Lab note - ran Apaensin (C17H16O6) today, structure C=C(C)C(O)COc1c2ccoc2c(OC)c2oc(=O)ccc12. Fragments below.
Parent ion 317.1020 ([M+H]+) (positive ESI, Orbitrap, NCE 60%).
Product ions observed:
mz,norm. int. [%],assignment
67.054,15,C5H7+
91.054,26,
145.028,22,
160.015,33,
175.039,100,C10H7O3+
188.011,64,C10H4O4+
203.034,48,C11H7O4+
218.021,50,C11H6O5+
